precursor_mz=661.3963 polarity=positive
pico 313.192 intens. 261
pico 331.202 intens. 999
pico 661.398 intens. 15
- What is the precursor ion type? [2M+H]+
- Which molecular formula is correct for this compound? C19H26N2O3
- Compound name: N-[(1-hydroxycyclohexyl)methyl]-3-[(2-oxopyrrolidin-1-yl)methyl]benzamide
- Tentative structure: O=C(NCC1(O)CCCCC1)c1cccc(CN2CCCC2=O)c1
- Instrument: Bruker timsTOF Pro 2
- CE: 20 eV
- Collision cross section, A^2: 244.7
